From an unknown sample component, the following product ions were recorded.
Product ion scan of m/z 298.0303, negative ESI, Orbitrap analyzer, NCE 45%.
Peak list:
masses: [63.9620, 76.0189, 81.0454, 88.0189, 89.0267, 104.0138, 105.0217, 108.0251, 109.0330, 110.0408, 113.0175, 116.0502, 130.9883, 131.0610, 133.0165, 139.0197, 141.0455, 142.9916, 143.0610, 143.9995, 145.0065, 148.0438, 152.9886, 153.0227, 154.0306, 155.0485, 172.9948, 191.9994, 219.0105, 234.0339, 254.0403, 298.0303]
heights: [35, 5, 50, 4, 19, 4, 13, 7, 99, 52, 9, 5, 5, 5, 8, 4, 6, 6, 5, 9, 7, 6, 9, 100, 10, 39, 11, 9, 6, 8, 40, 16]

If [M-H]- is correct, the neutral compound is 298.0303 + 1.0073 = 299.0376 Da.
Within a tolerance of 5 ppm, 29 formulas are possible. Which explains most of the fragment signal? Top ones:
C11H10FN3O4S -0.1 ppm, 98%
C10H8F2N5O2P -2.6 ppm, 84%
C8H11F2N3O5S -3.9 ppm, 88%
Given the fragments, C11H10FN3O4S is the most plausible formula (-0.1 ppm; RDBE 8).
Main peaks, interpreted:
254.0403 C10H9FN3O2S-, loss of carbon dioxide (CO2)
110.0408 C6H5FN-, loss of C5H4N2O4S
89.0267 C6H3N-, loss of C5H6FN2O4S
81.0454 C4H5N2-, loss of C7H4FNO4S
63.9620 O2S-, loss of C11H9FN3O2
The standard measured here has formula C11H10FN3O4S and structure Cn1cc(S(=O)(=O)Nc2ccc(C(=O)O)cc2F)cn1.
